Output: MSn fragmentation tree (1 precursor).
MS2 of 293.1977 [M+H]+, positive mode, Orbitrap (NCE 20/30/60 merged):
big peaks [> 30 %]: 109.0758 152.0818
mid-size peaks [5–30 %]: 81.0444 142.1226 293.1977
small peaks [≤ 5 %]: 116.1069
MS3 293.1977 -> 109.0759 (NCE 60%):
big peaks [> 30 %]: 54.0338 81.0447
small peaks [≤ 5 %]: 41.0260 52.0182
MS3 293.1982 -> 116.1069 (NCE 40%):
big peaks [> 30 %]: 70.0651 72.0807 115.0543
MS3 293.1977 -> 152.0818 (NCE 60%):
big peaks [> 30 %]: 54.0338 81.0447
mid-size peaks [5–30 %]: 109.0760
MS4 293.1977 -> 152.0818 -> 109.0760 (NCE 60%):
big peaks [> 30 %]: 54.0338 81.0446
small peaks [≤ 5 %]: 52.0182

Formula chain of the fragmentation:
C15H25N4O2+ -(C9H16N2O2)-> C6H9N2+
C15H25N4O2+ -(C8H15NO)-> C7H10N3O+ -(CHNO)-> C6H9N2+
Question: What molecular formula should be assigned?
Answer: C15H24N4O2
Question: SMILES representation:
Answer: CCn1ccnc1CNC(=O)N1CC(C)(C)C2COCC21
